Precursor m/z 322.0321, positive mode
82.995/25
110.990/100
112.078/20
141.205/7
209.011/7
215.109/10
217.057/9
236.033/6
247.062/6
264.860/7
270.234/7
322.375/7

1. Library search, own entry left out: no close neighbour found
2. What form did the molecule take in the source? [M+H]+
3. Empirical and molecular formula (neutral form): C13H11N3O3S2
4. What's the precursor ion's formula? C13H12N3O3S2+
5. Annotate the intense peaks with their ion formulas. 82.995 C4H3S+
6. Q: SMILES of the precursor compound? CS(=O)(=O)Nc1cccc(-c2noc(-c3ccsc3)n2)c1
7. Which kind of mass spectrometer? Bruker timsTOF Pro 2
8. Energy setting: 40 eV
9. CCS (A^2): 236.0
